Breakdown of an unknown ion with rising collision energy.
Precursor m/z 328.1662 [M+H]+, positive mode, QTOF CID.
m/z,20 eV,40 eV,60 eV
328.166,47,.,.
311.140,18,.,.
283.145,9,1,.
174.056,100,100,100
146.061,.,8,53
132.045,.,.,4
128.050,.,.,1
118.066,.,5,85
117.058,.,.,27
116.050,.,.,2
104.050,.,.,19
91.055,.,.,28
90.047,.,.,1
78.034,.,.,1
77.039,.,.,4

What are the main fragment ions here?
311.140 C18H19N2O3+; 174.056 C10H8NO2+; 146.061 C9H8NO+; 118.066 C8H8N+; 117.058 C8H7N+; 104.050 C7H6N+; 91.055 C7H7+
Based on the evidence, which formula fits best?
C18H21N3O3
Proposed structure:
NC(=O)C12CCCC1CN(C(=O)c1ccc3c(c1)CCC(=O)N3)C2
